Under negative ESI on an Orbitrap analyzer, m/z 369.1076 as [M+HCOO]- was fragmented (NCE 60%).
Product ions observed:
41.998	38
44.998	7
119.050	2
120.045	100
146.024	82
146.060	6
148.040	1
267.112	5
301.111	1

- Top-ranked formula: C18H16N2O4
- Groups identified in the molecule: lactam; alcohol; benzene ring
- Which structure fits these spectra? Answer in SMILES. O=C1c2ccccc2C(O)N1CCN1C(=O)c2ccccc2C1O
